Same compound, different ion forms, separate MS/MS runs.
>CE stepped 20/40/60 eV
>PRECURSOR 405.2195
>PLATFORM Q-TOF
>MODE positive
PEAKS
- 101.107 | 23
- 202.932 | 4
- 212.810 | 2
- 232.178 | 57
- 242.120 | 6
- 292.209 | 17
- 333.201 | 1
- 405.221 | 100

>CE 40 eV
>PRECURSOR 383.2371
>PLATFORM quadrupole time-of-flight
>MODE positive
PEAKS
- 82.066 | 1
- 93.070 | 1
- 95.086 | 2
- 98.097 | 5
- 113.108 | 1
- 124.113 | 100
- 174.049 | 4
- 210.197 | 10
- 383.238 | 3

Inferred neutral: 382.2303 from 405.2195 as [M+Na]+; 382.2298 from 383.2371 as [M+H]+
FORMULA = C18H28F2N6O
FRAGMENTS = from the [M+H]+ precursor, 210.197 C12H24N3+, 174.049 C6H6F2N3O+, 124.113 C8H14N+, 98.097 C6H12N+
SMILES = CN1C2CCC1CC(N1CCN(C(=O)Nc3ccn(CC(F)F)n3)CC1)C2
